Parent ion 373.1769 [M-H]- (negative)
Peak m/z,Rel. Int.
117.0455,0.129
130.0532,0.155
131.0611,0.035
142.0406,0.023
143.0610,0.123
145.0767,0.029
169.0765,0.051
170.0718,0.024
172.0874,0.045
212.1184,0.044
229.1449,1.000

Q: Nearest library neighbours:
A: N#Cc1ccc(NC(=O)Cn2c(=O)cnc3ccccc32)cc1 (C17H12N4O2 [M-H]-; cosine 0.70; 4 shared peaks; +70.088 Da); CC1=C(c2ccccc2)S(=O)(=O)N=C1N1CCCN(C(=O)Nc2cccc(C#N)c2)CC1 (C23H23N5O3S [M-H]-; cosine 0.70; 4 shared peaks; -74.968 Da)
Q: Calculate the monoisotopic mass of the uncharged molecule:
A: 374.1855
Q: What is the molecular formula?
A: C21H22N6O
Q: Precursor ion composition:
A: C21H21N6O-
Q: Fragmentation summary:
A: 229.1449 C13H17N4-; 169.0765 C11H9N2-; 143.0610 C9H7N2-; 130.0532 C8H6N2-; 117.0455 C7H5N2-
Q: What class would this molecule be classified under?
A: Benzene and substituted derivatives / N-phenylureas
Q: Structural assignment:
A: CN1CCC(NC(=O)Nc2ccc(C#N)cc2)CC1c1nc2ccccc2[nH]1
Q: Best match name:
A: Glasdegib
Q: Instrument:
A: Orbitrap ID-X, MSn scans merged into one pseudo-MS2
Q: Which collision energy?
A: stepped or merged NCE 20/30/40/60
